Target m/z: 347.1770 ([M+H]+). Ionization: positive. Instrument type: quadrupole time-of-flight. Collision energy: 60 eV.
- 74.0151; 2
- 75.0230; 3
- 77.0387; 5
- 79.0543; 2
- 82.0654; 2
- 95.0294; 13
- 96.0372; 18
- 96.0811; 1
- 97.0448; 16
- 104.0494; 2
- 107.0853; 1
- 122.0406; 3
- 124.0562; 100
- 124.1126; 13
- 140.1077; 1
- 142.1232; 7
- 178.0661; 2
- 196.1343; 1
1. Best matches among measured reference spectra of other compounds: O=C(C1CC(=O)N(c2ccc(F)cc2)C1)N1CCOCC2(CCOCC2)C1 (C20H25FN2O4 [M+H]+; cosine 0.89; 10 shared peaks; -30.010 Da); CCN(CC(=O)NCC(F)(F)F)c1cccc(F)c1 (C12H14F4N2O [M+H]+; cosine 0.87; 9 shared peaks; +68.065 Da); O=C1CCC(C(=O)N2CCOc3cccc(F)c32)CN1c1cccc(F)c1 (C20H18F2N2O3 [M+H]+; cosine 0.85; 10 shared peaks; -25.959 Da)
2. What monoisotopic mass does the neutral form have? 346.1693
3. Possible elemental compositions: C19H23FN2O3 (+1.3 ppm), C11H22N8O5 (-4.6 ppm), C10H28FN6O2PS (-5.4 ppm), C14H29F2O5P (-6.8 ppm); 55 CHNOPSFCl formulas within 10 ppm
4. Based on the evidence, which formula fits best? C19H23FN2O3
5. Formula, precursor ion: C19H24FN2O3+
6. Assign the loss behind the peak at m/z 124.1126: C11H10FNO3
7. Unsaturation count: 9
8. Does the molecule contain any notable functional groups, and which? amide; lactam; alcohol; benzene ring; piperidine; aryl fluoride
9. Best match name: 1-(4-fluorophenyl)-4-[4-(1-hydroxycyclopropyl)piperidine-1-carbonyl]pyrrolidin-2-one
10. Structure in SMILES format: O=C(C1CC(=O)N(c2ccc(F)cc2)C1)N1CCC(C2(O)CC2)CC1
